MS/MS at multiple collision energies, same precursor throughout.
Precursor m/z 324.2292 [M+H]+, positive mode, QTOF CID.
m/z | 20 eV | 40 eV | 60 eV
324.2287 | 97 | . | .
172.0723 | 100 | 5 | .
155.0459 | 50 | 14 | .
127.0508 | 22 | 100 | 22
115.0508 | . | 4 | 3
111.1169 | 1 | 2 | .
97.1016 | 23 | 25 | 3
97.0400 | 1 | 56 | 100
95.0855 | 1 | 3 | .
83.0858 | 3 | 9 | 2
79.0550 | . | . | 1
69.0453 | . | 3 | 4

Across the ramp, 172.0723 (C6H10N3O3+) is the base peak at the low end and 97.0400 (C4H5N2O+) at the high end.
Annotate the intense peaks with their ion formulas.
172.0723 C6H10N3O3+, 155.0459 C6H7N2O3+, 127.0508 C5H7N2O2+, 97.1016 C7H13+, 97.0400 C4H5N2O+
Determine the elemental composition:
C17H29N3O3
Tentative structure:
Cc1noc(COCC(=O)NC2CCCC(C(C)(C)C)CC2)n1
